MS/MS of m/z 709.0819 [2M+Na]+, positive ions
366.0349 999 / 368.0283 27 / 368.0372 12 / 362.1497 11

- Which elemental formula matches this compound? C16H13N3O2S2
- MS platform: Bruker timsTOF Pro 2
- CE: 20/40/60 eV combined
- Collision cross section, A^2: 254.9
